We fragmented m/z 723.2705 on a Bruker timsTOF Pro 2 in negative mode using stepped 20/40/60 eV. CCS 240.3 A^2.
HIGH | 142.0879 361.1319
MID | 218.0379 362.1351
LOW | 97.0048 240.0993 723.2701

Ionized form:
[2M-H]-
Formula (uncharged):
C17H19FN4O4
Annotated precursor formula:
C34H37F2N8O8-
Fragmentation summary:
361.1319 C17H18FN4O4-; 142.0879 C7H12NO2-
Structural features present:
carboxylic acid; urea; benzene ring; piperidine; aryl fluoride
Enter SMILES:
O=C(O)CC1CCCN(C(=O)NCc2nc(-c3cccc(F)c3)no2)C1
